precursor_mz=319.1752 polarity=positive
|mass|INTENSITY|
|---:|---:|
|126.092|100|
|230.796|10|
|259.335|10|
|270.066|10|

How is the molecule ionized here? [M+Na]+. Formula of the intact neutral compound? C14H24N4O3. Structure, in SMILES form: C1CC(C)CCC1(O)CNC(=O)Nc1cc(OC)n(C)n1. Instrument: Bruker timsTOF Pro 2. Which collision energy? 60 eV. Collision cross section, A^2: 183.9.
